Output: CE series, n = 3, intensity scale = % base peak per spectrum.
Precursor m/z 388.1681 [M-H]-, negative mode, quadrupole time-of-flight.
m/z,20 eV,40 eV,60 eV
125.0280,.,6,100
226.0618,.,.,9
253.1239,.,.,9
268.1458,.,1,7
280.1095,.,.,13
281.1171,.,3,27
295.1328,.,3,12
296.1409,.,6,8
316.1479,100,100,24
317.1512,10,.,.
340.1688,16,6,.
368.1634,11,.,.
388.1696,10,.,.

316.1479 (C17H19FN3O2-) rules the low-energy spectrum, and 125.0280 (C6H4FNO-) rules the high-energy one.
formula: C20H24FN3O4
smiles: N(C(=O)c1cn(C)nc1C1CCCCC1)c1ccc(OC(C)C(=O)O)c(F)c1
